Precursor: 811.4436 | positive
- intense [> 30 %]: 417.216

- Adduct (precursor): [2M+Na]+
- Formula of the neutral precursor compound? C24H30N2O3
- MS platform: Bruker timsTOF Pro 2
- Energy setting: stepped 20/40/60 eV
- Collision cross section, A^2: 288.5
